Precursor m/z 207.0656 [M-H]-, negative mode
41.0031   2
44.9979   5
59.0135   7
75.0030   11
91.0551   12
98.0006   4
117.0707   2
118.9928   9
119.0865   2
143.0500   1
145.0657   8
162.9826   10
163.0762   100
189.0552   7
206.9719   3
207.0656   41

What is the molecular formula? C11H12O4
Product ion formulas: 163.0762 C10H11O2-; 145.0657 C10H9O-; 91.0551 C7H7-
Calc. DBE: 6
What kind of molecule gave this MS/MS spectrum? Phenylpropanoic acids
Key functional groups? carboxylic acid; benzene ring
Structure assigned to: 2-benzylsuccinic acid
Suggested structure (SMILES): O=C(O)CC(Cc1ccccc1)C(=O)O
Instrument: Orbitrap ID-X, MSn scans merged into one pseudo-MS2
CE: stepped or merged NCE 20/30/40/60
